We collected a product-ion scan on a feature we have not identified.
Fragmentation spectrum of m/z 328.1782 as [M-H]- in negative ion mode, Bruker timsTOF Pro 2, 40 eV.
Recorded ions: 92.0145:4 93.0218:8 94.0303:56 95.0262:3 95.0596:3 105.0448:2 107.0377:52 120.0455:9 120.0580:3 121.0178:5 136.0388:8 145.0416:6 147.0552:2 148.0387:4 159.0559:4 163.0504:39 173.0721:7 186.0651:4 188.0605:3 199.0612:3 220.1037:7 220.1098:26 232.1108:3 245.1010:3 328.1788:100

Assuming [M-H]-, subtracting the adduct gives 328.1782 + 1.0073 = 329.1855 Da for the neutral.
Note: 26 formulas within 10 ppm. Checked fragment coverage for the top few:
C17H23N5O2 +0.9 ppm, 97%
C14H24FN5O3 -2.6 ppm, 91%
C12H24ClN9 +3.5 ppm, 89%
C15H22F3N5 +8.3 ppm, 92%
C14H27N5O2S -9.3 ppm, 89%
Fragments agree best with C17H23N5O2, which has 9 rings plus double bonds and a +0.9 ppm error.
Observed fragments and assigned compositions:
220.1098 C11H14N3O2-, loss of C6H8N2
163.0504 C8H7N2O2-, loss of C9H15N3
136.0388 C7H6NO2-, loss of C10H16N4
120.0455 C7H6NO-, loss of C10H16N4O
94.0303 C5H4NO-, loss of C12H18N4O
Conclusion: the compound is CCn1ccnc1CN1CCCN(C(=O)c2cccnc2O)CC1, formula C17H23N5O2.
